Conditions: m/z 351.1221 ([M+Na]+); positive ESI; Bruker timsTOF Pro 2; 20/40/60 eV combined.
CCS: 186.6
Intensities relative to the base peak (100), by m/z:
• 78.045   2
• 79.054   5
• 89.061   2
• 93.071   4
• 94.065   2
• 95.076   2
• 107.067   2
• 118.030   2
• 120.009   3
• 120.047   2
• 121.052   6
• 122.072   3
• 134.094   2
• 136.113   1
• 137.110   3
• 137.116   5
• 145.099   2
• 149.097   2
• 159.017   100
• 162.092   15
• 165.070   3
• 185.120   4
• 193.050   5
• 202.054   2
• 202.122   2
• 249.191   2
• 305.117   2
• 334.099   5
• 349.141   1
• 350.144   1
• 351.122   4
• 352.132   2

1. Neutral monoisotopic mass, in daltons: 328.1336
2. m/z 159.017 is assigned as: C6H4N2NaO2+
3. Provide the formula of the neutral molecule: C17H17FN4O2
4. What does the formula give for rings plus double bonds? 11
5. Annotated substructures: amide; aniline nitrogen; benzene ring; aryl fluoride
6. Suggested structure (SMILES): c1c(F)ccc2c1N(C(=O)c1ccc(C(N)=O)[nH]1)CCN2C1CC1
7. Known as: 5-(4-cyclopropyl-7-fluoro-1,2,3,4-tetrahydroquinoxaline-1-carbonyl)-1H-pyrrole-2-carboxamide
